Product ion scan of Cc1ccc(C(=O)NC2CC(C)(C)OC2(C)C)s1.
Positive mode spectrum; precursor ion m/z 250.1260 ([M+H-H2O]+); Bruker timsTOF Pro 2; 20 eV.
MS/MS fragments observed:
abundant: m/z 125.006
less abundant: m/z 109.101,142.032,194.064,250.125
low abundance: m/z 194.057
CCS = 157.6
